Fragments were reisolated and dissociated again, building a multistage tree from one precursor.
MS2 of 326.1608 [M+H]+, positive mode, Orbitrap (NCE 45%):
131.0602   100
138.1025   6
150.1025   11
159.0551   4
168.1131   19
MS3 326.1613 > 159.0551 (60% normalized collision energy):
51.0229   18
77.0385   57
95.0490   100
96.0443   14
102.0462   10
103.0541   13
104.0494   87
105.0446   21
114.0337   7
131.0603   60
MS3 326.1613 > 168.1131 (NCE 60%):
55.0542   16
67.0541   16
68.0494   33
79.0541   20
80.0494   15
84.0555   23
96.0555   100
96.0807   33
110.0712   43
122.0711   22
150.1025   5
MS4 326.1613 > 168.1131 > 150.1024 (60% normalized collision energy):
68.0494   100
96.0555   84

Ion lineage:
C17H20N5O2+ -(C8H13N3O)-> C9H7N2O+
C17H20N5O2+ -(C9H6N2O)-> C8H14N3O+ -(H2O)-> C8H12N3+
FORMULA	C17H19N5O2
SMILES	O=C(Cc1ccc2cn[nH]c2c1)Nc1cc(C2CCOCC2)[nH]n1
NAME	2-(1H-indazol-6-yl)-N-[5-(oxan-4-yl)-1H-pyrazol-3-yl]acetamide
